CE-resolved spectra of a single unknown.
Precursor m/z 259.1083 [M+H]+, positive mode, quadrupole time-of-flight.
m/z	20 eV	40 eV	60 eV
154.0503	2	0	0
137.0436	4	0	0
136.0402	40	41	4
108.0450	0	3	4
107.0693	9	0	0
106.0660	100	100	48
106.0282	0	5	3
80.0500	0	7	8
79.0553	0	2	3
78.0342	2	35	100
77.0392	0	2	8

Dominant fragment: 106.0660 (C7H8N+) at low energy, 78.0342 (C5H4N+) at high energy.
1. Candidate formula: C14H14N2O3
2. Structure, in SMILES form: COc1ncccc1C(=O)OC(C)c1ccccn1
